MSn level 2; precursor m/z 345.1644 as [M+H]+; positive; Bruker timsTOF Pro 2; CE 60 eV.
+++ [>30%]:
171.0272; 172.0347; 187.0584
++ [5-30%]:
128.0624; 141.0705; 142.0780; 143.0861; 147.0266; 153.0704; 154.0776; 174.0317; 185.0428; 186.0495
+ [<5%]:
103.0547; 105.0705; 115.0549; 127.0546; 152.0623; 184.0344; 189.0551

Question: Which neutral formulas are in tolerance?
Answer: C13H30Cl2N4S (+0.9 ppm), C19H24N2O2S (+3.7 ppm), C16H28ClF3S (+5.5 ppm); 61 CHNOPSFCl formulas within 10 ppm
Question: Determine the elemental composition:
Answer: C19H24N2O2S
Question: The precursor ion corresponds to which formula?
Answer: C19H25N2O2S+
Question: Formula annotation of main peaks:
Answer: 187.0584 C12H11S+, 172.0347 C11H8S+, 171.0272 C11H7S+
Question: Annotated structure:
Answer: Cc1ccc(C(NC(=O)CN2CCOC(C)C2)c2cccs2)cc1
